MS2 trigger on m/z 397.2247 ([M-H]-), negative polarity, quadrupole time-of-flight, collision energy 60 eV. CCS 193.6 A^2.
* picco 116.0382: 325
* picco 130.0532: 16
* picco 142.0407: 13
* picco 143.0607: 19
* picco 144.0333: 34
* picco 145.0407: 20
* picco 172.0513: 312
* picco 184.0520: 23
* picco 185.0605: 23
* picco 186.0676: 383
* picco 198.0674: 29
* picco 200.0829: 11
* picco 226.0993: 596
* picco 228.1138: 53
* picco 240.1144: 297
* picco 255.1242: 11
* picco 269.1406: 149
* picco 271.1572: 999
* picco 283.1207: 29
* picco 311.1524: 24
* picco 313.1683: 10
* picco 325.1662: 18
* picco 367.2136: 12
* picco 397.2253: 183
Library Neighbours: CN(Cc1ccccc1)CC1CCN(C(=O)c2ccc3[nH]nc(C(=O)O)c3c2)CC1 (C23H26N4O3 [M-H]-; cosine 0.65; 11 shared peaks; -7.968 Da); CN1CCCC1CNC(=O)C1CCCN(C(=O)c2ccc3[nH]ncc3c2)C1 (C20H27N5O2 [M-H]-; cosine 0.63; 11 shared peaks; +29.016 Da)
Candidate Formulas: C22H30N4O3 (+0.5 ppm), C12H28F2N10O3 (+1.5 ppm), C22H33ClF2N2 (+4.9 ppm), C19H33F3O5 (+10.0 ppm); 61 CHNOPSFCl formulas within 10 ppm
Formula: C22H30N4O3
Fragments: 271.1572 C15H19N4O-; 226.0993 C13H12N3O-; 186.0676 C10H8N3O-; 172.0513 C9H6N3O-; 116.0382 C7H4N2-
Smiles: CN(CC1CCCN(C(=O)c2cnc3cc[nH]c3c2)C1)C(=O)CCC1CCOC1
